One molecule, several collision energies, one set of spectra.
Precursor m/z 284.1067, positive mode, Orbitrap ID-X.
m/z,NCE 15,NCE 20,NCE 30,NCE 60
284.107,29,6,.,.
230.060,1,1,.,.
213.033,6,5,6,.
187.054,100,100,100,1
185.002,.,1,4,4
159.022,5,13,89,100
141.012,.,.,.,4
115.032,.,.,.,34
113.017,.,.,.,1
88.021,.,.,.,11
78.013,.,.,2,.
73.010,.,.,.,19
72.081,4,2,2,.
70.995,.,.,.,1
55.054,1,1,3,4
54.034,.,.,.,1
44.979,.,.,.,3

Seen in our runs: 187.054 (C7H11N2O2S+) tops the low-energy scan, 159.022 (C5H7N2O2S+) tops the high-energy scan.
adduct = [M+H]+
fragments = 187.054 C7H11N2O2S+; 159.022 C5H7N2O2S+; 115.032 C4H7N2S+
formula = C12H17N3O3S
smiles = Cc1nc(NC(=O)NCC2CC2)sc1C(=O)OCC
